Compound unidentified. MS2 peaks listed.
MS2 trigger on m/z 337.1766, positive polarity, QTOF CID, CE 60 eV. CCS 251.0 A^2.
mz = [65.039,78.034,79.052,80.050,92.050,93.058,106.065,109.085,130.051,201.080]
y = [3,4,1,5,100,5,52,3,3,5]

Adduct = [M+H]+
Formula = C18H20N6O
Groups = urea, pyridine, pyrazole
Smiles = CC(c1ccccn1)N(C)C(=O)Nc1ccn(Cc2ccccn2)n1
